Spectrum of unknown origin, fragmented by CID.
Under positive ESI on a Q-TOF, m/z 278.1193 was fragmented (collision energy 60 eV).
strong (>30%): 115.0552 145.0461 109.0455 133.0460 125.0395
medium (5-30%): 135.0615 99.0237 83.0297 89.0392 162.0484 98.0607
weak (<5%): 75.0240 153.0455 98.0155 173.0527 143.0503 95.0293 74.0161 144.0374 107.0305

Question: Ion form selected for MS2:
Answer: [M+H]+
Question: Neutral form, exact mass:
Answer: 277.1114
Question: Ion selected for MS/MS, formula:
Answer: C15H17FNO3+
Question: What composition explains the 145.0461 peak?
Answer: C10H6F+
Question: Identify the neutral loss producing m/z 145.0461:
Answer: C5H11NO3
Question: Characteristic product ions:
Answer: 109.0455 = fluorobenzyl
Question: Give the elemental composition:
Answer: C15H16FNO3
Question: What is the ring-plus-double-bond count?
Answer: 8
Question: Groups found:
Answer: carboxylic acid; amide; benzene ring; pyrrolidine; aryl fluoride
Question: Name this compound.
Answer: 1-[2-(3-fluorophenyl)cyclopropanecarbonyl]pyrrolidine-3-carboxylic acid
Question: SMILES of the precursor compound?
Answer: O=C(O)C1CCN(C(=O)C2CC2c2cccc(F)c2)C1
